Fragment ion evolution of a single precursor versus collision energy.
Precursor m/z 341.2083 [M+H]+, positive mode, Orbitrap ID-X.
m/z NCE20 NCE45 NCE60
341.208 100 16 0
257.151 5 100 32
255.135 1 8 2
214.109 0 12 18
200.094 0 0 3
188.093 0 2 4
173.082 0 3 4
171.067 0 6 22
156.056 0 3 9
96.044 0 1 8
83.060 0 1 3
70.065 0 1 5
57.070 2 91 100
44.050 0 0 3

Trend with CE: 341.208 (C18H25N6O+) dominant early, 57.070 (C4H9+) dominant late.
formula: C18H24N6O
smiles: n1ccccc1Nc1ccc(N2CCN(C(=O)C(C)(C)C)CC2)nn1
